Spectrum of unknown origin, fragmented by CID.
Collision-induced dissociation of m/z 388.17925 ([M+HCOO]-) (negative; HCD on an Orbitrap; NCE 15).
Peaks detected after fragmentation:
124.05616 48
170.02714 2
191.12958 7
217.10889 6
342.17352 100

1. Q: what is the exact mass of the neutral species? 343.1808
2. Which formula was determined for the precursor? C19H23FN5O3-
3. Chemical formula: C18H22FN5O
4. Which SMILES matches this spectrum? Cc1ccc(NC(=O)Nc2c(C)nc(N3CCCC3)nc2C)cc1F
